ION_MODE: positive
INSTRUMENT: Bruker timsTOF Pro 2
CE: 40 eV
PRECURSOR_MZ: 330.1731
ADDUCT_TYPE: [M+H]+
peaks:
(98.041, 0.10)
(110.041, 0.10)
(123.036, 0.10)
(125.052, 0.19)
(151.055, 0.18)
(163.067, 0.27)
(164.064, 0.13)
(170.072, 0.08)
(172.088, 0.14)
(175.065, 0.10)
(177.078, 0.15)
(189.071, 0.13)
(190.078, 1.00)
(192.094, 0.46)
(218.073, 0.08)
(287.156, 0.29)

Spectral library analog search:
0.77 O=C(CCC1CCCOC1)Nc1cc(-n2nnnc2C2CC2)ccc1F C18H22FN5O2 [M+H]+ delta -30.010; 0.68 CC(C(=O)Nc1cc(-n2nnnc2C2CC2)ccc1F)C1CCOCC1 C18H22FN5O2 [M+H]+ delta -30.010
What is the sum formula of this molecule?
C17H20FN5O
Parent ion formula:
C17H21FN5O+
Give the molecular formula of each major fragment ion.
189.071 C12H10FO+, 110.041 C6H5FN+
Q: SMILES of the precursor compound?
CC(CC(=O)Nc1cc(-n2nnnc2C2CC2)ccc1F)C1CC1
